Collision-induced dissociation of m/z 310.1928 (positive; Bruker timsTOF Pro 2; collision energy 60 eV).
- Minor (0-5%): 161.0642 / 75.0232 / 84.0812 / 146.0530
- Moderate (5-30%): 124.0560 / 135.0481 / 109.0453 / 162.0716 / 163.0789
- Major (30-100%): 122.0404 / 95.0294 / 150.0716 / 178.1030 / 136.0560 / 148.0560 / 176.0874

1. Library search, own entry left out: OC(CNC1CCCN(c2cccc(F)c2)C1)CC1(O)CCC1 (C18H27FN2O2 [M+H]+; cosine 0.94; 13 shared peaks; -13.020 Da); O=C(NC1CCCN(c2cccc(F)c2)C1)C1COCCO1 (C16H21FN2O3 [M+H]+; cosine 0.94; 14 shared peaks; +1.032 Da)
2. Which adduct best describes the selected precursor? [M+H]+
3. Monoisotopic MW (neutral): 309.1853
4. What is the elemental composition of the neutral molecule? C16H24FN3O2
5. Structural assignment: CCC(CO)NC(=O)NC1CCCN(c2cccc(F)c2)C1
